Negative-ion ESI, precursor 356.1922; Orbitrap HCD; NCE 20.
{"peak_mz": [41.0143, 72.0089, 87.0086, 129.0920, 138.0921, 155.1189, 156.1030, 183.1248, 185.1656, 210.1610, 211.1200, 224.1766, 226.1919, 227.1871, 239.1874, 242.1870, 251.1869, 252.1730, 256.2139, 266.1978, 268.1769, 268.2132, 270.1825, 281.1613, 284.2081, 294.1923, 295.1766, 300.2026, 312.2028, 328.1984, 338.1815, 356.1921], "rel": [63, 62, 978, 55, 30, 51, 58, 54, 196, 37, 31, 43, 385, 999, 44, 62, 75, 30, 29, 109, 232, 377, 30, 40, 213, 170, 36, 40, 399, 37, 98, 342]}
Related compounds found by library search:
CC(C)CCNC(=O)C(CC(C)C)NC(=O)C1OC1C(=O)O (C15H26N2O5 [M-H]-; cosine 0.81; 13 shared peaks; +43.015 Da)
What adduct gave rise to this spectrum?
[M-H]-
Candidate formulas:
C13H26F3N5O3 (+2.0 ppm), C15H27N5O5 (-4.9 ppm), C11H23F4N9 (-5.0 ppm); 18 CHNOPSFCl formulas within 5 ppm
Empirical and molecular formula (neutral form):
C15H27N5O5
Elemental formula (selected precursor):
C15H26N5O5-
Peak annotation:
312.2028 C14H26N5O3-; 268.2132 C13H26N5O-; 268.1769 C12H22N5O2-; 227.1871 C11H23N4O-; 87.0086 C3H3O3-
Substructures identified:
carboxylic acid, amide, guanidine, epoxide
Annotated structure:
CC(C)CC(NC(=O)C1OC1C(=O)O)C(=O)NCCCCN=C(N)N
Record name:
(2S,3S)-3-[[(2S)-1-(4-carbamimidamidobutylamino)-4-methyl-1-oxopentan-2-yl]carbamoyl]oxirane-2-carboxylic acid
